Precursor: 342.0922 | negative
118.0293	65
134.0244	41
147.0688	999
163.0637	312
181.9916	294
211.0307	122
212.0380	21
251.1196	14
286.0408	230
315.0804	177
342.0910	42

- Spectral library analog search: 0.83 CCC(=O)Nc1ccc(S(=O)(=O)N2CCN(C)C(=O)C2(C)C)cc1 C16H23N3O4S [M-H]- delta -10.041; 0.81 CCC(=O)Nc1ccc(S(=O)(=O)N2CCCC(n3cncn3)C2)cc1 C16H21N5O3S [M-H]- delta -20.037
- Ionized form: [M-H]-
- Candidate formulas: C17H17N3O3S (+1.2 ppm), C10H17F3N5O3P (-7.7 ppm), C17H14FN3O4 (+7.7 ppm), C9H15F6N3O4 (+8.2 ppm), C14H27Cl2NS2 (+9.6 ppm); 76 CHNOPSFCl formulas within 10 ppm
- State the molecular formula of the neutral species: C17H17N3O3S
- Neutral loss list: CHN (hydrogen cyanide) to 315.0804
- Does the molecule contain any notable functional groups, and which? amide, aniline nitrogen, nitrile, sulfonamide, benzene ring
- Canonical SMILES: CCC(=O)Nc1ccc(S(=O)(=O)Nc2ccc(CC#N)cc2)cc1
- Molecule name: N-(4-{[4-(cyanomethyl)phenyl]sulfamoyl}phenyl)propanamide
- Instrument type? Bruker timsTOF Pro 2
- Energy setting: 40 eV
- CCS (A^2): 185.5
